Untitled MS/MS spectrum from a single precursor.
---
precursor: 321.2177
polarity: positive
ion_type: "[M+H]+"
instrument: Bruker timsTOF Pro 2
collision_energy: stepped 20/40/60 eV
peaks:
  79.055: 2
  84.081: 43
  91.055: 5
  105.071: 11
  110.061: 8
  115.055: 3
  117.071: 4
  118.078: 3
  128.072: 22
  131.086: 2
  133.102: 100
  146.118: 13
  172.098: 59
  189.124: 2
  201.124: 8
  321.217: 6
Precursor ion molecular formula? C18H29N2O3+. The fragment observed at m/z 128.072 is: C6H10NO2+. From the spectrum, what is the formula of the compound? C18H28N2O3. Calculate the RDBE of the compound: 6. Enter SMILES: Cc1cc(C)c(CNC(=O)N2CCCC(OCCO)C2)c(C)c1.
